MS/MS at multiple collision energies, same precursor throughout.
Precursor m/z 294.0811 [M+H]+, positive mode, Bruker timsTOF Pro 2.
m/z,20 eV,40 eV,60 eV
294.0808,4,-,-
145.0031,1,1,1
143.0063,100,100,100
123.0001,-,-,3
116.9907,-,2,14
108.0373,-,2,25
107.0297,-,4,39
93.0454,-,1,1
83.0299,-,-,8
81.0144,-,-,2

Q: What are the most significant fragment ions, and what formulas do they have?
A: 143.0063 C7H5ClF+, 108.0373 C7H5F+, 107.0297 C7H4F+
Q: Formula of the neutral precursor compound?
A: C14H13ClFN3O
Q: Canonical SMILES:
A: Cc1cnc(C(=O)N(C)Cc2c(F)cccc2Cl)cn1
